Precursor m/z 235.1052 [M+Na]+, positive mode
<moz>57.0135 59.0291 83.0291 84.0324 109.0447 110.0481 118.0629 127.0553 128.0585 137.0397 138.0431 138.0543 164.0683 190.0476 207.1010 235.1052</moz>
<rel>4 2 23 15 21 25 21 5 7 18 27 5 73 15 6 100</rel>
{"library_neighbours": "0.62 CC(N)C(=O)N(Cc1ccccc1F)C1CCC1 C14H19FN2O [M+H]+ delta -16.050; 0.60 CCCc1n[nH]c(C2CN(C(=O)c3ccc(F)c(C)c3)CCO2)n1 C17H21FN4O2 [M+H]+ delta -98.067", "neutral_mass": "212.1161", "formula": "C10H16N2O3", "smiles": "CCNC(=O)N1C2CCC(C2)C1C(=O)O", "instrument": "Orbitrap ID-X, MSn scans merged into one pseudo-MS2", "collision_energy": "stepped or merged NCE 20/30/40/60"}
